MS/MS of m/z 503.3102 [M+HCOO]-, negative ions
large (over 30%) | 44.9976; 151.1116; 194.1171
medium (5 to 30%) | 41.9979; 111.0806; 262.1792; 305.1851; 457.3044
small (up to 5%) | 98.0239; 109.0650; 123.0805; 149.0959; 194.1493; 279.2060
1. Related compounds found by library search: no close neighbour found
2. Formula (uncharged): C27H42N2O4
3. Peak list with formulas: 457.3044 C27H41N2O4-, 305.1851 C17H25N2O3-, 262.1792 C16H24NO2-, 194.1171 C11H16NO2-, 151.1116 C10H15O-, 149.0959 C10H13O-, 111.0806 C7H11O-, 41.9979 CNO-
4. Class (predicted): Prenol lipids / Monoterpenoids
5. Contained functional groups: amide, ketone
6. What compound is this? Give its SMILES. CC12CCC(C(=O)NCCCCCNC(=O)C34CCC(C)(C(=O)C3)C4(C)C)(CC1=O)C2(C)C
7. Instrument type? Orbitrap ID-X
8. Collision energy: 60% (normalized)
